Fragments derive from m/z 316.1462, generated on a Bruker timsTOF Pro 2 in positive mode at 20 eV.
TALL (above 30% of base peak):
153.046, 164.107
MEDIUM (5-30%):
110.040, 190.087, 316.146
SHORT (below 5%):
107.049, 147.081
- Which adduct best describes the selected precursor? [M+H]+
- Give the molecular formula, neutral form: C17H18FN3O2
- Major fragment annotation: 164.107 C10H14NO+; 153.046 C7H6FN2O+; 110.040 C6H5FN+
- Which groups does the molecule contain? urea; benzene ring; pyridine; aryl fluoride
- Assigned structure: CC1CN(C(=O)NCc2ccc(F)cn2)Cc2ccccc2O1
